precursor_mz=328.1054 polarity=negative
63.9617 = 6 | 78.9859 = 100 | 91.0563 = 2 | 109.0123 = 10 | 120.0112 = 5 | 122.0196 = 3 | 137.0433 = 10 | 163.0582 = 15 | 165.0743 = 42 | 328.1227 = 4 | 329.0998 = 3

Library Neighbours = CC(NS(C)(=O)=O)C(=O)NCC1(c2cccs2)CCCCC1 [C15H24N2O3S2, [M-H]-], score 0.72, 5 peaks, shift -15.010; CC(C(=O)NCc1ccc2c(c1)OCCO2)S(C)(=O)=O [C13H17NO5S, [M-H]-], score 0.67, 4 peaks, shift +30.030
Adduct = [M-H]-
Candidate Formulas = C15H23NO3S2 (+2.3 ppm), C12H21F2NO5S (+5.5 ppm), C15H18ClF2N3O (+6.2 ppm); 52 CHNOPSFCl formulas within 10 ppm
Formula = C15H23NO3S2
Fragments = 165.0743 C10H13S-; 163.0582 C10H11S-; 78.9859 CH3O2S-
Rdbe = 5
Smiles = CS(=O)(=O)CCCNC(=O)C1(c2cccs2)CCCCC1
Instrument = Bruker timsTOF Pro 2
Collision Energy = 40 eV
Ccs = 174.2
